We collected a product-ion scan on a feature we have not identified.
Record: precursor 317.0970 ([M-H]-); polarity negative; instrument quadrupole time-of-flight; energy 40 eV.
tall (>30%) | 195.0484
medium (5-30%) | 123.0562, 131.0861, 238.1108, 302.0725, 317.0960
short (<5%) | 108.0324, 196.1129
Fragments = 302.0725 C15H14N2O3S-, 195.0484 C10H11O2S-, 123.0562 C6H7N2O-
Neutral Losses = CH3 (a methyl radical) to 302.0725
Formula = C16H18N2O3S
Groups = aniline nitrogen, sulfonamide, benzene ring, pyridine
Smiles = Cn1cc(NS(=O)(=O)c2ccc3c(c2)CCCC3)ccc1=O
